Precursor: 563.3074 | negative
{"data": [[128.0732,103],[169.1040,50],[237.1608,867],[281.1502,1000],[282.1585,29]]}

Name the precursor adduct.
[2M-H]-
MolecularFormula:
C14H22N2O4
Inferred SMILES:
O=C(O)CC1CCCN1C(=O)CN1CCCCCC1=O
Instrument:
Bruker timsTOF Pro 2
Collision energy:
40 eV
CCS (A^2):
232.7
